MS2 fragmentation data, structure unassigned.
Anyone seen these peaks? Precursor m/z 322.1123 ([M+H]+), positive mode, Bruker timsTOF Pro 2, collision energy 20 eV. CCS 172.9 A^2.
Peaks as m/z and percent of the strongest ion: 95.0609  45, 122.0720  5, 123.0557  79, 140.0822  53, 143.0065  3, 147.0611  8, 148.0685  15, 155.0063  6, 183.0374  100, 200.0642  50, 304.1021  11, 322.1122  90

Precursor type [M+H]+; M(neutral) = 322.1123 - 1.0073 = 321.1050 Da.
Searched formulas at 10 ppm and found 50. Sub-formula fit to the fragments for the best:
C11H14F3N5O3 +0.5 ppm, 100%
C12H18F2N3O3P -1.1 ppm, 100%
C16H17ClFN3O +1.9 ppm, 100%
C15H17FN3O2P +2.4 ppm, 100%
Fragments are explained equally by C16H17ClFN3O and C11H14F3N5O3; identified formula C16H17ClFN3O (+1.9 ppm, RDBE 9).
Fragments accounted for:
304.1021 C16H16ClFN3+, loss of water (H2O)
200.0642 C10H12ClFN+, loss of C6H6N2O
183.0374 C10H9ClF+, loss of C6H9N3O
155.0063 C8H5ClF+, loss of C8H13N3O
148.0685 C10H9F+, loss of C6H9ClN3O
147.0611 C10H8F+, loss of C6H10ClN3O
140.0822 C6H10N3O+, loss of C10H8ClF
123.0557 C6H7N2O+, loss of C10H11ClFN
95.0609 C5H7N2+, loss of C11H11ClFNO
Final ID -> Cc1cc(CC(=O)NCC2(c3ccc(F)cc3Cl)CC2)n[nH]1 | C16H17ClFN3O
